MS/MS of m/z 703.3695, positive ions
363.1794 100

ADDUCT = [2M+Na]+
FORMULA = C19H24N4O2
INSTRUMENT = Bruker timsTOF Pro 2
COLLISION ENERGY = 20 eV
CCS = 262.6
